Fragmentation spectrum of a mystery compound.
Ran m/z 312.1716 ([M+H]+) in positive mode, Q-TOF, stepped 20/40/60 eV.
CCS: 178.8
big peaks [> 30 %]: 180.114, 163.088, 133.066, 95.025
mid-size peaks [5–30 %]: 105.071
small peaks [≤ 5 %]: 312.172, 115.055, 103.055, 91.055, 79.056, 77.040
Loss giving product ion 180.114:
C9H8O
What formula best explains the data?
C18H21N3O2
Double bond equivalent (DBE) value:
10
Give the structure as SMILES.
O=C(NC1c2ccccc2CC1O)c1ccn(C2CCCC2)n1
